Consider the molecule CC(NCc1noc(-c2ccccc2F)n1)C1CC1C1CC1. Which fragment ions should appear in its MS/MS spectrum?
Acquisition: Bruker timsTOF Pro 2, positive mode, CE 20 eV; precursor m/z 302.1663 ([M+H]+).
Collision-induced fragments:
-----
109.1015(100) C8H13+
194.0727(41) C9H9FN3O+
67.0549(39) C5H7+
138.1279(29) C9H16N+
81.0705(18) C6H9+
123.0246(12)
82.0657(10) C5H8N+
95.0856(8) C7H11+
93.0705(4)
107.0859(4) C8H11+
163.1233(3)
302.1667(3) C17H21FN3O+
65.0395(3)
79.0553(3)
-----
Collision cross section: 174.9
